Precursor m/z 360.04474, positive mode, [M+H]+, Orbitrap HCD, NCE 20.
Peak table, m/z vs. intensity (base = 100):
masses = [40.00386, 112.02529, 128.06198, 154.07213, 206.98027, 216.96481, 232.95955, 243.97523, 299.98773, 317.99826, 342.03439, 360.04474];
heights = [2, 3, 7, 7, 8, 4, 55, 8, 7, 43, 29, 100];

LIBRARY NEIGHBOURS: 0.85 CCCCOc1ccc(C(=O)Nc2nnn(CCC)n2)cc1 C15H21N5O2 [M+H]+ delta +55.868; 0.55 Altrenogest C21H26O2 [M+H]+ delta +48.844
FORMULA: C15H14BrN5O
SMILES: C(CC)n1nnc(NC(=O)c2cccc3c(Br)cccc23)n1
